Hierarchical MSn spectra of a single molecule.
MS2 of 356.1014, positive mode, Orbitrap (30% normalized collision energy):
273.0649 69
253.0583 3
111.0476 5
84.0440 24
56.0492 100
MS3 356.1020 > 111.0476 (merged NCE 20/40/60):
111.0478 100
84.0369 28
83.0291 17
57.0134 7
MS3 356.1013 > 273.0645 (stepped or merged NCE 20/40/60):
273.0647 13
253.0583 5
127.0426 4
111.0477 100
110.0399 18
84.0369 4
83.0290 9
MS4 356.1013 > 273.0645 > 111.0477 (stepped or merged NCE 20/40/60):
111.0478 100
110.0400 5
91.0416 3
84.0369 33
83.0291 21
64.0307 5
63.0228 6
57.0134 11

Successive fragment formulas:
C16H14F4N3O2+ -(C10H8F3N2O2)-> C6H6FN+
C16H14F4N3O2+ -(C4H5NO)-> C12H9F4N2O+ -(C6H3F3NO)-> C6H6FN+
ADDUCT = [M+H]+
FORMULA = C16H13F4N3O2
SMILES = NC1(C(=O)Nc2ccc(Oc3ccc(C(F)(F)F)cn3)c(F)c2)CC1
